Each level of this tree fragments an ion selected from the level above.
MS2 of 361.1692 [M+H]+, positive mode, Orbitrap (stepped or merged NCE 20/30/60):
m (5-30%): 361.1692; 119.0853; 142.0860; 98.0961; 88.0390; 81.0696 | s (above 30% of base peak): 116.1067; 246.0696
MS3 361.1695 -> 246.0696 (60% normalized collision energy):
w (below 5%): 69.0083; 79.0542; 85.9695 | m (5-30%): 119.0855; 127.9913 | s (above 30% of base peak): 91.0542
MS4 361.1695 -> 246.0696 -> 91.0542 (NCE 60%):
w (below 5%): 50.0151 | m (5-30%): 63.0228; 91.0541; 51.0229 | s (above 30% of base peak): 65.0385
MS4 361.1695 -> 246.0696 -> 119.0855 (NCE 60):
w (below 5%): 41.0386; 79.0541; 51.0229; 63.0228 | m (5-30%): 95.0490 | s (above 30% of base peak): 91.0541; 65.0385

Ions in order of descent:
C18H25N4O2S+ -(C6H13NO)-> C12H12N3OS+ -(C3HN3OS)-> C9H11+
formula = C18H24N4O2S
smiles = CC(C)(c1ccccc1)c1nnc(NC(=O)N2CCCC(CO)C2)s1
